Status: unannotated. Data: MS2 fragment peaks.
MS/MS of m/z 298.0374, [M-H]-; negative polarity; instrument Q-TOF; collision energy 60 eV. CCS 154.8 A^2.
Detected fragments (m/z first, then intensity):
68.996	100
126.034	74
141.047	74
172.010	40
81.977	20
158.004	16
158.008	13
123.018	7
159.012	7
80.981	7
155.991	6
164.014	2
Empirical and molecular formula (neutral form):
C11H8F3N5S
Record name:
4-({[1-(2,2,2-trifluoroethyl)-1H-1,2,3,4-tetrazol-5-yl]sulfanyl}methyl)benzonitrile
Structure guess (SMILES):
N#Cc1ccc(CSc2nnnn2CC(F)(F)F)cc1
